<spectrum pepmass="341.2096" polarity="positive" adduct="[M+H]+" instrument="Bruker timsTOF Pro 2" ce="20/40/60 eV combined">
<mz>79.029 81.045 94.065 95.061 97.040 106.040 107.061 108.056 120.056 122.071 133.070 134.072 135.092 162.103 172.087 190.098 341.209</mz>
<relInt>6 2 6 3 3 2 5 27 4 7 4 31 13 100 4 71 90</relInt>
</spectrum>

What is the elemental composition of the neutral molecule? C18H24N6O. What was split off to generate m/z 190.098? C8H13N3. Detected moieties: amide, piperidine, pyrrolidine, pyrazole. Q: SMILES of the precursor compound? Cn1cc(C2CCCN2C(=O)C2CCCN(c3cnccn3)C2)cn1.
